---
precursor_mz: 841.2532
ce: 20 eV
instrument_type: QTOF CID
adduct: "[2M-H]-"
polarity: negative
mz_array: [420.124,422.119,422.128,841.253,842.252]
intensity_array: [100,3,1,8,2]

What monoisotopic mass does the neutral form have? 421.1308. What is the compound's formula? C19H23N3O6S.
